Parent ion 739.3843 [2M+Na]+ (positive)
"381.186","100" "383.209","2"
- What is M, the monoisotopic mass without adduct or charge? 358.1980
- Elemental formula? C17H25F3N4O
- MS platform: Bruker timsTOF Pro 2
- Collision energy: 20 eV
- Collision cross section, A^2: 255.2
